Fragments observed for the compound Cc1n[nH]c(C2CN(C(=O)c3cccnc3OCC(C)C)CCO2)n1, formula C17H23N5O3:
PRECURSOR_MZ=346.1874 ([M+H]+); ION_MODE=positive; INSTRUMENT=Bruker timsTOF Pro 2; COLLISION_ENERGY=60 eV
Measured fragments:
m/z & Intensität & Zuordnung \\
66.034 & 63 & C4H4N+ \\
72.045 & 30 & C3H6NO+ \\
94.029 & 656 & C5H4NO+ \\
98.072 & 108 & C4H8N3+ \\
110.072 & 23 & C5H8N3+ \\
121.040 & 42 & C6H5N2O+ \\
122.024 & 999 & C6H4NO2+ \\
126.067 & 110 & C5H8N3O+ \\
169.109 & 48 & C7H13N4O+ \\
CCS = 179.8
